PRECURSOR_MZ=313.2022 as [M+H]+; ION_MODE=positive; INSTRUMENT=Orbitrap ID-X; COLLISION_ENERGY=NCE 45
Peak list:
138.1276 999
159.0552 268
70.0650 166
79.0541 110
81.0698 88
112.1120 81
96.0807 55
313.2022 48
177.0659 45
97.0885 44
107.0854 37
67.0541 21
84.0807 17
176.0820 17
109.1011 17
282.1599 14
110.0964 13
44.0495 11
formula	C18H24N4O
name	exo-Granisetron
smiles	CN1C2CCCC1CC(NC(=O)c1nn(C)c3ccccc13)C2
